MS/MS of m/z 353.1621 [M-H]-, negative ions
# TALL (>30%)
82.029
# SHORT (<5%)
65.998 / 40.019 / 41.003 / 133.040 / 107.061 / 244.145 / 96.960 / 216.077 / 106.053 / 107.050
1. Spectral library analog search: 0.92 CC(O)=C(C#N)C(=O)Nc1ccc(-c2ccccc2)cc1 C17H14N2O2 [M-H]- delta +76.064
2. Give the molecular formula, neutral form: C19H22N4O3
3. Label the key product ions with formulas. 82.029 C4H4NO-; 65.998 C3NO-; 41.003 C2HO-; 40.019 C2H2N-
4. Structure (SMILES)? Cc1oncc1C(=O)Nc1ccc(NC(=O)C2CC23CCNCC3)cc1
5. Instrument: Orbitrap ID-X
6. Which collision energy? NCE 60
